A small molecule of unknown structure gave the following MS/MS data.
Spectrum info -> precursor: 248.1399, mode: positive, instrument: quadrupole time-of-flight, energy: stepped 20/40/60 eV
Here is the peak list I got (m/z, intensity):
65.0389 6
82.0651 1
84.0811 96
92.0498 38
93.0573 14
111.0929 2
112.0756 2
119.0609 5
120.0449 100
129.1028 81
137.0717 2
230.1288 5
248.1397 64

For [M+H]+ the neutral molecule weighs 248.1399 - 1.0073 = 247.1326.
With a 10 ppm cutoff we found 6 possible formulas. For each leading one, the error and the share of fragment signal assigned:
C13H17N3O2 +2.2 ppm, 100%
C10H18FN3O3 -2.4 ppm, 59%
C11H22NO3P -4.5 ppm, 36%
C12H22ClNO2 -5.2 ppm, 29%
C8H18ClN7 +5.7 ppm, 86%
Assigning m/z 230.1288 as C13H16N3O+ works for C13H17N3O2; the same peak has no subformula in C8H18ClN7.
Given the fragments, C13H17N3O2 is the most plausible formula (+2.2 ppm; RDBE 7).
Top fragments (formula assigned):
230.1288 C13H16N3O+, loss of water (H2O)
129.1028 C6H13N2O+, loss of C7H5NO
120.0449 C7H6NO+, loss of C6H12N2O
119.0609 C7H7N2+, loss of C6H11NO2
93.0573 C6H7N+, loss of C7H11N2O2
92.0498 C6H6N+, loss of C7H12N2O2
84.0811 C5H10N+, loss of C8H8N2O2
65.0389 C5H5+, loss of C8H13N3O2
Cleavage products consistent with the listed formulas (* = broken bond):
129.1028 *NC1CCCCNC1=O
120.0449 *C(=O)Cc1cccnc1
93.0573 *Cc1cccnc1
92.0498 *Cc1cccnc1
Confirmed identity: N-(2-oxoazepan-3-yl)-2-(pyridin-3-yl)acetamide, C13H17N3O2, O=C(Cc1cccnc1)NC1CCCCNC1=O
Exact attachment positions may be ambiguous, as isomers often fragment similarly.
